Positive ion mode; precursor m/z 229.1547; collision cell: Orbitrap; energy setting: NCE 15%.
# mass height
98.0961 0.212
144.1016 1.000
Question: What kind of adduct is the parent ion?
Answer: [M+H]+
Question: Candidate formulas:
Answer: C11H20N2O3 (+0.1 ppm)
Question: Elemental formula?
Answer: C11H20N2O3
Question: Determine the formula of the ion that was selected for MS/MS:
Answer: C11H21N2O3+
Question: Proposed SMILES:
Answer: CC(C)NC(=O)NC1(C(=O)O)CCCCC1
